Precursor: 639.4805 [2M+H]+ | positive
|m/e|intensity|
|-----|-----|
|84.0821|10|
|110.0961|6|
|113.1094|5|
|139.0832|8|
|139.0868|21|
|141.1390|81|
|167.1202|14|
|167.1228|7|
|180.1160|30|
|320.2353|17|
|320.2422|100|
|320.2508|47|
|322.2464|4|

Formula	C17H29N5O
Fragments	180.1160 C9H14N3O+; 167.1202 C9H15N2O+; 141.1390 C8H17N2+; 139.0868 C7H11N2O+; 84.0821 C5H10N+
Smiles	Cc1nn(C(C)C)c(C)c1NC(=O)N1C2CCC1CN(C)CC2
Instrument	Bruker timsTOF Pro 2
Collision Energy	60 eV
Ccs	260.9
